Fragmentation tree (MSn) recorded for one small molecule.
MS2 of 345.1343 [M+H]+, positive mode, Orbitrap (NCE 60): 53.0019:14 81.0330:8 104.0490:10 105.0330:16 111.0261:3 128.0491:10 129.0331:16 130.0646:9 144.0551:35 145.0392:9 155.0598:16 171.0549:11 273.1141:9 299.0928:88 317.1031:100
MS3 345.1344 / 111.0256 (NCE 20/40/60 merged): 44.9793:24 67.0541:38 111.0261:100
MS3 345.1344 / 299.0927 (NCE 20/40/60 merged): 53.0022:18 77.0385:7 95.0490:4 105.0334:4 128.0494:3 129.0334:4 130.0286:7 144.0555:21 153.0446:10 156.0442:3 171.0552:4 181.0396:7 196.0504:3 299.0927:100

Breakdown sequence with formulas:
C20H17N4O2+, minus C2H6O gives C18H11N4O+
- What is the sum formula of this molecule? C20H16N4O2
- Identify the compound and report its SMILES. CCOC(=O)c1cnc2nc(-c3ccccc3)nn2c1-c1ccccc1
